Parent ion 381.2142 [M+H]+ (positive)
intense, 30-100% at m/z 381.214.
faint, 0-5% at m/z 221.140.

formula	C19H24N8O
rdbe	12
name	4-[6-methyl-2-(4-{pyrazolo[1,5-a]pyrimidin-5-yl}piperazin-1-yl)pyrimidin-4-yl]morpholine
smiles	Cc1cc(N2CCOCC2)nc(N2CCN(c3ccn4nccc4n3)CC2)n1
instrument	Orbitrap ID-X
collision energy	NCE 20
